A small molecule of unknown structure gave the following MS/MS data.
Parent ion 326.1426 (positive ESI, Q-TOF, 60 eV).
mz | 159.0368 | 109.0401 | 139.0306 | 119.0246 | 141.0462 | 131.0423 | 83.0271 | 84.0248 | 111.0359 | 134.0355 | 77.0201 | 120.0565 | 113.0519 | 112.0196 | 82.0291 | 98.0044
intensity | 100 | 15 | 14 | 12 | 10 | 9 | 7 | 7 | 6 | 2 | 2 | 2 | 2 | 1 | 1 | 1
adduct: [M+H]+
neutral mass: 325.1350
precursor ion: C14H18F2N5O2+
fragments: 159.0368 C6H5F2N2O+, 141.0462 C6H6FN2O+, 139.0306 C6H4FN2O+, 131.0423 C5H5F2N2+, 111.0359 C5H4FN2+, 109.0401 C5H5N2O+
formula: C14H17F2N5O2
rdbe: 8
groups: amide, piperidine, pyrazole
smiles: Cc1noc(C2CCN(C(=O)c3cnn(C)c3C(F)F)CC2)n1
